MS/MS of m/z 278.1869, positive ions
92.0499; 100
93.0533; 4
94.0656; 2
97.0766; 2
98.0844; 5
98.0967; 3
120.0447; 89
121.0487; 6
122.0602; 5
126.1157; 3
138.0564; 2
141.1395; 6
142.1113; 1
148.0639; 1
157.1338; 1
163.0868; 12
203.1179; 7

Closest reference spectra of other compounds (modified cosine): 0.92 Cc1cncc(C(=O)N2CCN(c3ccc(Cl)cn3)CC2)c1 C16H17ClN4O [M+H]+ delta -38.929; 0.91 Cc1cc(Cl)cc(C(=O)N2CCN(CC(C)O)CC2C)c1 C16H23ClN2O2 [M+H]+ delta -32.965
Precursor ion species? [M+H]+
From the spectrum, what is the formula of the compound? C15H23N3O2
What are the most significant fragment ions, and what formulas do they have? 203.1179 C12H15N2O+, 163.0868 C9H11N2O+, 141.1395 C8H17N2+, 126.1157 C7H14N2+, 122.0602 C7H8NO+, 120.0447 C7H6NO+, 98.0844 C5H10N2+, 92.0499 C6H6N+
Elucidated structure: Cc1cncc(C(=O)N2CCN(CC(C)O)CC2C)c1
Instrument: Bruker timsTOF Pro 2
Which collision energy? 40 eV
Collision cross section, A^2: 170.3
